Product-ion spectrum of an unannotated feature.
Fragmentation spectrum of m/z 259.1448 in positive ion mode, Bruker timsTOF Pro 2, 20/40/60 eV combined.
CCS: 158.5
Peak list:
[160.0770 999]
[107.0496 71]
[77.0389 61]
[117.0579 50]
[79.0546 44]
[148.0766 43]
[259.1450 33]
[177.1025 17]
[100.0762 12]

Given [M+H]+, one obtains M = 259.1448 - 1.0073 = 258.1375 Da.
With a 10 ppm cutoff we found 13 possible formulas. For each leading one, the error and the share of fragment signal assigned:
C12H19FN2O3 -1.7 ppm, 15%
C6H20FN6O2P +2.3 ppm, 88%
C15H18N2O2 +2.7 ppm, 100%
C10H19ClN6 +6.0 ppm, 94%
C8H15FN8O +8.7 ppm, 100%
Tie-break: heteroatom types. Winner C15H18N2O2 (+2.7 ppm, RDBE 8); runner-up C8H15FN8O needs more element kinds.
Sub-formulas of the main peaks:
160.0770 C10H10NO+, loss of C5H9NO
148.0766 C9H10NO+, loss of C6H9NO
117.0579 C8H7N+, loss of C7H12NO2
107.0496 C7H7O+, loss of C8H12N2O
77.0389 C6H5+, loss of C9H14N2O2; phenyl
Portions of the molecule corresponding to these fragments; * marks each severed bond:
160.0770 *CCc1nc2c(C)cccc2o1
148.0766 *Cc1nc2c(C)cccc2o1
Assigned: N-[2-(4-methyl-1,3-benzoxazol-2-yl)ethyl]pent-4-enamide / C15H18N2O2 / C=CCCC(=O)NCCc1nc2c(C)cccc2o1
Similar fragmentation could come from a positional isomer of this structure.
